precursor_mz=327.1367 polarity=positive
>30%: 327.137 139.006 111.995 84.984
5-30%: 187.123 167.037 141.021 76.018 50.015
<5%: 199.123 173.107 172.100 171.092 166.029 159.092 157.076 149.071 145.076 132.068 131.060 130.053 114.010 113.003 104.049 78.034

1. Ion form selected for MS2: [M+H]+
2. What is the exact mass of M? 326.1298
3. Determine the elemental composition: C18H19ClN4
4. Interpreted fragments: 167.037 C8H8ClN2+, 139.006 C6H4ClN2+, 111.995 C5H3ClN+
5. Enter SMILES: CC(C)c1nc2ccccc2n1C1CN(c2ccncc2Cl)C1
6. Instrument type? Orbitrap ID-X, MSn scans merged into one pseudo-MS2
7. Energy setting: merged NCE 20/40/45/60
